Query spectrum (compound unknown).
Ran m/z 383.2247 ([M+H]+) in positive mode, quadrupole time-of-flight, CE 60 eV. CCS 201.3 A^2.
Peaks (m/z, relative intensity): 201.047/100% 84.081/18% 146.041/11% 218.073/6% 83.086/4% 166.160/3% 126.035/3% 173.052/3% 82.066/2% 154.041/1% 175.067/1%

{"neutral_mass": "382.2169", "formula": "C22H27FN4O", "groups": "amide; tertiary amine; benzene ring; piperidine; pyrimidine; aryl fluoride", "smiles": "c1c(-c2cncnc2)ccc(C(=O)NC2CCN(C3CCCCC3)CC2)c1F", "name": "N-(1-cyclohexylpiperidin-4-yl)-2-fluoro-4-(pyrimidin-5-yl)benzamide"}
